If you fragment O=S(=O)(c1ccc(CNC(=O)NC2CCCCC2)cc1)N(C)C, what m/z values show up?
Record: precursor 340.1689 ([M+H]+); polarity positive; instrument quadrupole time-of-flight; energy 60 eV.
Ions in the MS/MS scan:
77.0387 14 C6H5+
79.0546 8 C6H7+
89.0390 16 C7H5+
91.0548 8 C7H7+
94.0658 8 C6H8N+
95.0502 3 C6H7O+
106.0660 7 C7H8N+
118.0658 12 C8H8N+
119.0733 6
122.0609 6 C7H8NO+
133.0897 5
134.0972 100
Ion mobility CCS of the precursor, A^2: 183.4
